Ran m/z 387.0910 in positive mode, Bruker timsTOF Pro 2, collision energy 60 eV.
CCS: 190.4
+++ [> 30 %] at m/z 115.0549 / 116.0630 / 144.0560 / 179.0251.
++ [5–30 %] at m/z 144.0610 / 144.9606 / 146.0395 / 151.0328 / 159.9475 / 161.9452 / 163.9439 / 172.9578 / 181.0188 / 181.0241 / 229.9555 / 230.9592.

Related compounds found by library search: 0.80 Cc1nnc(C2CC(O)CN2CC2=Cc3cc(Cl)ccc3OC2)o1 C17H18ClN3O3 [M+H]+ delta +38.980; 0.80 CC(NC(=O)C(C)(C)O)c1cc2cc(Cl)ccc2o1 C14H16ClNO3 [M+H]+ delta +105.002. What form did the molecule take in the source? [M+H]+. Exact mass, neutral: 386.0833. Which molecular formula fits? C20H16ClFN2O3. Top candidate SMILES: CC(NC(=O)C1CC(=O)Nc2cc(F)ccc21)c1cc2cc(Cl)ccc2o1.
